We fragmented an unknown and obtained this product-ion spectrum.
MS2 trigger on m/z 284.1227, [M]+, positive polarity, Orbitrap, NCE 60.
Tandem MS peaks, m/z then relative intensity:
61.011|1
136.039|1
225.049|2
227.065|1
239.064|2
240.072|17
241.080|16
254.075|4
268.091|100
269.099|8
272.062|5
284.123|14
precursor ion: C16H18N3S+
fragments: 269.099 C15H15N3S+, 268.091 C15H14N3S+, 254.075 C14H12N3S+, 241.080 C14H13N2S+, 240.072 C14H12N2S+
neutral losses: CH3 (a methyl radical) to 269.099
formula: C16H18N3S+
class: Benzothiazines
groups: aniline nitrogen; benzene ring
smiles: CN(C)c1ccc2nc3ccc(=[N+](C)C)cc-3sc2c1
